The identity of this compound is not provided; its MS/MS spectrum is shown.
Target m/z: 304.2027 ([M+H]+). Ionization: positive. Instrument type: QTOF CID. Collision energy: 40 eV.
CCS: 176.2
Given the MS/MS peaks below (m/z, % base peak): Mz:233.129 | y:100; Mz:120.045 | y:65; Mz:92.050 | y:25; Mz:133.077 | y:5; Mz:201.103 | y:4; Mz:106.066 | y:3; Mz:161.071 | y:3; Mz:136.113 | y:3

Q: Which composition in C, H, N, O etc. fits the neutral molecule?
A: C17H25N3O2
Q: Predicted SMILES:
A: COC1CC(CN2CCCC2)N(C(=O)c2cncc(C)c2)C1
